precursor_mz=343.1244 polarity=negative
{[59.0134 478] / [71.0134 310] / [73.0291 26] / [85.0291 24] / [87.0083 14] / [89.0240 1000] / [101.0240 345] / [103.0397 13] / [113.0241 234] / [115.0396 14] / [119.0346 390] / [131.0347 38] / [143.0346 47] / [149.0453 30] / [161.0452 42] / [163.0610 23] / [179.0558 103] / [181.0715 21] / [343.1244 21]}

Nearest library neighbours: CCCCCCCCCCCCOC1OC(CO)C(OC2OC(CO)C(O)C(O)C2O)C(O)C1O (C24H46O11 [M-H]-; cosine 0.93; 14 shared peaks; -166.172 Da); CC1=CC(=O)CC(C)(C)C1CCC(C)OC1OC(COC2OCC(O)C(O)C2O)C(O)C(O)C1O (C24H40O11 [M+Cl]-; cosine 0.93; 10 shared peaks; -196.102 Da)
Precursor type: [M-H]-
Mass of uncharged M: 344.1319
Best-fit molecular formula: C12H24O11
The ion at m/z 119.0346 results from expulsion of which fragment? C8H16O7
Class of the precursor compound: Fatty Acyls / Fatty acyl glycosides
Q: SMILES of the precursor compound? OCC(O)C(O)C(OC1OC(CO)C(O)C(O)C1O)C(O)CO
Which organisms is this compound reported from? Helianthus annuus
MS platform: Orbitrap ID-X
Energy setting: NCE 30%
